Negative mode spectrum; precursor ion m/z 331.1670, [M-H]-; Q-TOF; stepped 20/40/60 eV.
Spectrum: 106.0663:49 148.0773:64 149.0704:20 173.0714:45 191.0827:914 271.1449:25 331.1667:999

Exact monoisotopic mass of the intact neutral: 332.1736. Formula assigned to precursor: C18H23N2O4-. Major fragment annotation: 191.0827 C10H11N2O2-, 173.0714 C10H9N2O-, 148.0773 C9H10NO-, 106.0663 C7H8N-. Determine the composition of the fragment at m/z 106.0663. C7H8N-. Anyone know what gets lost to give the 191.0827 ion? C8H12O2. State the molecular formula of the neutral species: C18H24N2O4. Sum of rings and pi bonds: 8. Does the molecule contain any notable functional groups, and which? carboxylic acid; amide; benzene ring. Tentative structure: CC(=O)Nc1cccc(C(=O)NC2(CC(=O)O)CCCCC2)c1C.
